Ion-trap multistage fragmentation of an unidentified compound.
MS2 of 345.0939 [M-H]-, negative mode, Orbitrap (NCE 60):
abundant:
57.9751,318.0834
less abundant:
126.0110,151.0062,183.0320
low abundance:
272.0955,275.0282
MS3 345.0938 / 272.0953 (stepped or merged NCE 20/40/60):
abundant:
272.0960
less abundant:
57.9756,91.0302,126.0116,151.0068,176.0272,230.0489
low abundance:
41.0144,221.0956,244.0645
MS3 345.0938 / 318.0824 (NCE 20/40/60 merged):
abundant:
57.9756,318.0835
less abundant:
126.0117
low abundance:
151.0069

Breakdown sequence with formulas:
C17H18ClN4S-, minus C2H3NS gives C15H15ClN3-
C17H18ClN4S-, minus CHN gives C16H17ClN3S-
Q: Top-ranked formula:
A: C17H19ClN4S
Q: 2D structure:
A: CC1CCC2(CC1)C(Nc1cccc(Cl)c1)=NC(=S)N2CC#N
